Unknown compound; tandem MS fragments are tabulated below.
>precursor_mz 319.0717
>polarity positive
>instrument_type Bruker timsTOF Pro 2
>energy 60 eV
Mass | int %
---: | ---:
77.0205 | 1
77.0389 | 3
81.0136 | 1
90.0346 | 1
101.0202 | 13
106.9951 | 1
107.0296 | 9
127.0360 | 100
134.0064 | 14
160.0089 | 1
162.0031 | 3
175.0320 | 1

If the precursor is [M+H]+, then M = 319.0717 - 1.0073 = 318.0644 Da.
Of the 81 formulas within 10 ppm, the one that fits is C16H12F2N2OS (+1.8 ppm, RDBE 11).
Top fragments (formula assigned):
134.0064 C7H4NS+, loss of C9H9F2NO
127.0360 C7H5F2+, loss of C9H8N2OS
107.0296 C7H4F+, loss of C9H9FN2OS
Fragment-to-structure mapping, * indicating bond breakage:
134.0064 *c1ccc2ncsc2c1
127.0360 *Cc1c(F)cccc1F
The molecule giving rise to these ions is c1ccc(F)c(CN(C)C(=O)c2ccc3ncsc3c2)c1F (C16H12F2N2OS).
